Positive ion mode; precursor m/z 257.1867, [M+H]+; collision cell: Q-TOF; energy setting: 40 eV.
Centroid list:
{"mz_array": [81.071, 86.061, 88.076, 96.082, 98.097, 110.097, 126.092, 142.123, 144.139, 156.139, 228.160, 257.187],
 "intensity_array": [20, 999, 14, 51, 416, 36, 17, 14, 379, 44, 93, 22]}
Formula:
C13H24N2O3
SMILES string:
CCOCC1CCCN(C(=O)C2CNCCO2)C1
